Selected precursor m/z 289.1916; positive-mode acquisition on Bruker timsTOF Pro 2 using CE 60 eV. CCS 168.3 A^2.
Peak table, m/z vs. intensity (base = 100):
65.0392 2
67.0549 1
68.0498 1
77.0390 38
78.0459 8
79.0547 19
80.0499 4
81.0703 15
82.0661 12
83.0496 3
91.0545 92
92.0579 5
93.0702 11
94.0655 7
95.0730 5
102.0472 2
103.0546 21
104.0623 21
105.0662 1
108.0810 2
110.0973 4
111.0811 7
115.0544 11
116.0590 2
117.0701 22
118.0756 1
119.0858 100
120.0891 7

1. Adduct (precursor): [M+H]+
2. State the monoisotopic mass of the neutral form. 288.1838
3. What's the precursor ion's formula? C17H25N2O2+
4. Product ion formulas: 119.0858 C9H11+, 91.0545 C7H7+, 77.0390 C6H5+
5. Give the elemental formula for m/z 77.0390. C6H5+
6. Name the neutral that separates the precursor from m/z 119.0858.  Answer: C8H14N2O2
7. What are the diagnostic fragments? 91.0545 = benzyl/tropylium, 77.0390 = phenyl
8. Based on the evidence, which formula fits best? C17H24N2O2
9. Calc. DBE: 7
10. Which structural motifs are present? urea; benzene ring
11. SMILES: Cc1ccc(CNC(=O)NC2CC23CCOCC3)c(C)c1
12. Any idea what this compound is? 1-[(2,4-dimethylphenyl)methyl]-3-{6-oxaspiro[2.5]octan-1-yl}urea
